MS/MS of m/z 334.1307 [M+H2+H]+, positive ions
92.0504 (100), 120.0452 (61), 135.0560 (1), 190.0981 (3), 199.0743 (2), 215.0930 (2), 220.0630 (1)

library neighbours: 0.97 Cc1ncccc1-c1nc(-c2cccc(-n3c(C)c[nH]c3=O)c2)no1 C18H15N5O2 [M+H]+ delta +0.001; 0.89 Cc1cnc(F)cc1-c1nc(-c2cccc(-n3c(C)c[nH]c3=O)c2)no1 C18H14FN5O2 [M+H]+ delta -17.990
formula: C17H18ClN3O2
smiles: Cc1c(C(=O)N2CC(O)C3(CC3)C2)cnn1-c1ccc(Cl)cc1
instrument: Bruker timsTOF Pro 2
collision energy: 40 eV
ccs: 188.3
